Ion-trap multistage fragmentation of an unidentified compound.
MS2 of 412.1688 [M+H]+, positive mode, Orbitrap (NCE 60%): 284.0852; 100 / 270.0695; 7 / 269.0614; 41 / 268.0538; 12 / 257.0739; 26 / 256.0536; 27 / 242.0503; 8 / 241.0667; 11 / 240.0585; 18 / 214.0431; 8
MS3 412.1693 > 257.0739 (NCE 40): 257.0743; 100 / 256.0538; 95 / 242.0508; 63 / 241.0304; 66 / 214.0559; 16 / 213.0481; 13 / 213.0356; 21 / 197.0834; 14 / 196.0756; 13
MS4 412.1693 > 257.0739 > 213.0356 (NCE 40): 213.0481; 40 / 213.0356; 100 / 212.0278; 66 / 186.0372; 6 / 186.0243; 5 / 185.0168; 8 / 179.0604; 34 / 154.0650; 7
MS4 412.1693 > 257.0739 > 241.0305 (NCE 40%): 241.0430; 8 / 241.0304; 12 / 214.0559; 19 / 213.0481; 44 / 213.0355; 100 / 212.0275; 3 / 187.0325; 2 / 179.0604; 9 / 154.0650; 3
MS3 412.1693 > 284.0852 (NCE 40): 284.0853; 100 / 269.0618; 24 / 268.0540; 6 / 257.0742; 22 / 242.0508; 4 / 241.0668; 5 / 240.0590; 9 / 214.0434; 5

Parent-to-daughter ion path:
C22H26N3O3S+ -(C8H13NO2)-> C14H13N2OS+ -(CH4N2)-> C13H9OS+
C22H26N3O3S+ -(C7H12O2)-> C15H14N3OS+
{"formula": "C22H25N3O3S", "smiles": "n1cnc(N2CCOCC3(CCOCC3)C2)c2c(-c3ccc(OC)cc3)csc12"}
